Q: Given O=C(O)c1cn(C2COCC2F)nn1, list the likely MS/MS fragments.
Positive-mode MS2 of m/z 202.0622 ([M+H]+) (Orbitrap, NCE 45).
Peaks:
mass = np.array([41.0385,55.0176,59.0289,61.0446,68.0128,68.9968,69.0080,69.0332,86.0233,89.0394,116.0503,202.0621])
ab = np.array([0.331,0.029,0.031,0.359,0.080,0.039,0.040,0.168,0.027,1.000,0.811,0.068])
assignment = ["C3H5+","C3H3O+","C3H4F+","C3H6F+","","","","C4H5O+","","C4H6FO+","","C7H9FN3O3+"]
